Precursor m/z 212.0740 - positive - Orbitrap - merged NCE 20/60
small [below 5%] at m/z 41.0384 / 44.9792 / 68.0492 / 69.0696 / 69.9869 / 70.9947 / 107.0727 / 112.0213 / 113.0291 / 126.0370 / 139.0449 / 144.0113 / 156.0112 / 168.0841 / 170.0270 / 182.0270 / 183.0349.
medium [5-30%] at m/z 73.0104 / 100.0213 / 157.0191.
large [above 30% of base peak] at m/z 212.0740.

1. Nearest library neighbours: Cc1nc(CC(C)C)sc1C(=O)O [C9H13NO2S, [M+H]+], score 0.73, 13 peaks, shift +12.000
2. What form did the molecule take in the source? [M+H]+
3. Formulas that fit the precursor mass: C10H13NO2S (+0.1 ppm), C8H7F2N5 (-1.1 ppm), C5H14ClN5S (+4.2 ppm)
4. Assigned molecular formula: C10H13NO2S
5. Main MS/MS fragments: 170.0270 C7H8NO2S+; 157.0191 C6H7NO2S+; 100.0213 C4H6NS+
6. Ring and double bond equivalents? 5
7. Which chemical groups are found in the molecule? carboxylic acid, thiazole
8. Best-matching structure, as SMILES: Cc1nc(C2CCCC2)sc1C(=O)O
9. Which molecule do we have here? 2-cyclopentyl-4-methyl-1,3-thiazole-5-carboxylic acid
